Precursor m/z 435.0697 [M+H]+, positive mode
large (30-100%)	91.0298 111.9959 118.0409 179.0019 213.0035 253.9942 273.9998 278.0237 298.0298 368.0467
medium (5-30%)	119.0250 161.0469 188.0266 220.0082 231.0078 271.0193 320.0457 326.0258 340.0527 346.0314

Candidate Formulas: C27H12ClFN2O (+0.5 ppm), C17H10ClF3N8O (+1.4 ppm), C13H12F2N6O9 (-2.2 ppm), C17H9F3N6O5 (+8.7 ppm); 341 CHNOPSFCl formulas within 10 ppm
Formula: C17H10ClF3N8O
Smiles: O=C(Nc1ccc(-n2cncn2)nc1)c1cnn(-c2ncccc2Cl)c1C(F)(F)F
Instrument: Bruker timsTOF Pro 2
Collision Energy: 60 eV
Ccs: 204.5
